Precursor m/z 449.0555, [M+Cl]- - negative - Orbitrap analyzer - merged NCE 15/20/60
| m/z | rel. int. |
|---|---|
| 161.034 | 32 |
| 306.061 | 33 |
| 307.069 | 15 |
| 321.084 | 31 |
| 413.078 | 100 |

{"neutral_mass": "414.0861", "candidate_formulas": "C18H17F3N2O4S (0.0 ppm), C11H21Cl2N8O3P (+2.3 ppm), C12H18F3N6O3PS (+2.5 ppm), C11H24ClFN2O9S (-3.4 ppm); 137 CHNOPSFCl formulas within 5 ppm", "formula": "C18H17F3N2O4S", "smiles": "COc1ccc(N2CCCS2(=O)=O)cc1NC(=O)c1cccc(C(F)(F)F)c1"}
